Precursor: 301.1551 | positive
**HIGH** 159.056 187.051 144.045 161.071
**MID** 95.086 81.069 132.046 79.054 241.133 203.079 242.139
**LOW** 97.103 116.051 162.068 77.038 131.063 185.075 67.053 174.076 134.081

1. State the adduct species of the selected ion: [M+H]+
2. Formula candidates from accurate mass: C17H20N2O3 (+1.4 ppm), C12H21ClN6O (+4.3 ppm), C15H19F3N2O (+9.6 ppm); 33 CHNOPSFCl formulas within 10 ppm
3. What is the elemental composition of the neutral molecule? C17H20N2O3
4. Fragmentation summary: 187.051 C10H7N2O2+, 161.071 C9H9N2O+, 159.056 C9H7N2O+, 144.045 C9H6NO+, 95.086 C7H11+
5. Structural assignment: O=C(CC1(O)CCCCC1)Nc1cccc(-c2ncco2)c1
6. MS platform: Bruker timsTOF Pro 2
7. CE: 40 eV
8. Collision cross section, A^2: 245.4
